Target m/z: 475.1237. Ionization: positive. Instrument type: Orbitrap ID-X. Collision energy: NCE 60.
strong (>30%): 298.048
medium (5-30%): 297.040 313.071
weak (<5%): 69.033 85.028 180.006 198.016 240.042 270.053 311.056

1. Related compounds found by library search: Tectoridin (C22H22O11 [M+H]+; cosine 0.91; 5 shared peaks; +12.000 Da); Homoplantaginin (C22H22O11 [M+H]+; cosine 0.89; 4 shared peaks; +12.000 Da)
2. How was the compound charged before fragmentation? [M+H]+
3. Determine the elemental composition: C23H22O11
4. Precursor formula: C23H23O11+
5. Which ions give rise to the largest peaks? 313.071 C17H13O6+; 311.056 C17H11O6+; 298.048 C16H10O6+; 297.040 C16H9O6+; 270.053 C15H10O5+
6. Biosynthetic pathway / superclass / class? Shikimates and Phenylpropanoids / Isoflavonoids / Isoflavones
7. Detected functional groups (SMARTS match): alcohol, methoxy, glycoside, benzene ring
8. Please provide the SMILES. COc1c2c(cc3occ(-c4ccc(OC5OC(CO)C(O)C(O)C5O)cc4)c(=O)c13)OCO2
9. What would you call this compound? 5-Methoxy-4'-(beta-D-glucopyranosyloxy)-6,7-(methylenedioxy)isoflavone
10. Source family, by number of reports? Iridaceae
